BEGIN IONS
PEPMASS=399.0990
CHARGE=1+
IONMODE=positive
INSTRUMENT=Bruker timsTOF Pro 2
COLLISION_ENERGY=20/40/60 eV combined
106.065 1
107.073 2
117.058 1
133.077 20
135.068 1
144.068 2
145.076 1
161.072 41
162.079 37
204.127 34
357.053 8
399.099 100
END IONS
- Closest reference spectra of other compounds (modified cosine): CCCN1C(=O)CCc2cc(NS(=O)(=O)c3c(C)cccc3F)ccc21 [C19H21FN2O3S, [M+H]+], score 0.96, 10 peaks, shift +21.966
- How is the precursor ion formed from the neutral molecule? [M+H]+
- What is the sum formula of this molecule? C18H17F3N2O3S
- Fragmentation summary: 357.053 C15H12F3N2O3S+; 162.079 C9H10N2O+
- List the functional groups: lactam; aniline nitrogen; sulfonamide; benzene ring; aryl fluoride
- Tentative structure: CCCN1C(=O)CCc2cc(NS(=O)(=O)c3c(F)cc(F)cc3F)ccc21
